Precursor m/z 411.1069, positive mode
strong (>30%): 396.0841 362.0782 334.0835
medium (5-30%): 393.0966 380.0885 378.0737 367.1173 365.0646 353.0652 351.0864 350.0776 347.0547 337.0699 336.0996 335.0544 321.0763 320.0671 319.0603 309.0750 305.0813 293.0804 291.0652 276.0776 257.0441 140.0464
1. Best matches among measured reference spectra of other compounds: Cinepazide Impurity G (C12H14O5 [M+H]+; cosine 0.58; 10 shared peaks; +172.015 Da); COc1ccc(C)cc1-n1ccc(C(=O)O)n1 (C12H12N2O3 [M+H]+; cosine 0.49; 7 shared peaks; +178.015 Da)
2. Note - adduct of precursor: [M+H]+
3. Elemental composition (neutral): C22H18O8
4. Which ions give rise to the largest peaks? 396.0841 C21H16O8+, 362.0782 C21H14O6+, 334.0835 C20H14O5+
5. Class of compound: Lignans, neolignans and related compounds / Arylnaphthalene lignans
6. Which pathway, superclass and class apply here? Shikimates and Phenylpropanoids / Lignans / Arylnaphthalene and aryltetralin lignans
7. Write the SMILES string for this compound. c1c(-c2c3c(c(O)c4cc5c(cc24)OCO5)COC3=O)cc(OC)c(OC)c1OC
8. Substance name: Dehydropodophyllotoxin
9. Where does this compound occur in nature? Hernandia ovigera, Hernandia guianensis, Condea verticillata and 4 more
10. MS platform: Orbitrap ID-X
11. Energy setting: 45% (normalized)
